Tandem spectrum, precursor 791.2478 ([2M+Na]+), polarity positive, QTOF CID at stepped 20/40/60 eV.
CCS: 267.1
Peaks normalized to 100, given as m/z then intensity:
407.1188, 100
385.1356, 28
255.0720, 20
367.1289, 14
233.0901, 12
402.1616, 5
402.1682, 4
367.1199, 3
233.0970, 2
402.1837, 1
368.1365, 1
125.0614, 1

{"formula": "C18H19F3N2O4", "fragments": "255.0720 C10H11F3N2NaO+", "name": "6-({2-methyl-5-[(2,2,2-trifluoroethyl)carbamoyl]phenyl}carbamoyl)cyclohex-3-ene-1-carboxylic acid", "smiles": "Cc1ccc(C(=O)NCC(F)(F)F)cc1NC(=O)C1CC=CCC1C(=O)O"}
